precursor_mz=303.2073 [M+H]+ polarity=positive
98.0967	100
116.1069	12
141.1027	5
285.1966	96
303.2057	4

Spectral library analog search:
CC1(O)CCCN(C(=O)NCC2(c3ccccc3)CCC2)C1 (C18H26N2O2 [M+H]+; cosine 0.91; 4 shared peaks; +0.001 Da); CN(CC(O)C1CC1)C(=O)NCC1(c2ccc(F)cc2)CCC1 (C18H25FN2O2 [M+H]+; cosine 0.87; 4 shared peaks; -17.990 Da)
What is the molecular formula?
C18H26N2O2
Assign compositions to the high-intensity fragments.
285.1966 C18H25N2O+; 141.1027 C7H13N2O+; 116.1069 C6H14NO+; 98.0967 C6H12N+
Anyone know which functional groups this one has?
alcohol; urea; benzene ring
Enter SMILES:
CN(CC(O)C1CC1)C(=O)NCC1(c2ccccc2)CCC1
What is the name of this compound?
3-(2-cyclopropyl-2-hydroxyethyl)-3-methyl-1-[(1-phenylcyclobutyl)methyl]urea
MS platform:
Bruker timsTOF Pro 2
Energy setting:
20 eV
CCS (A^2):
173.4
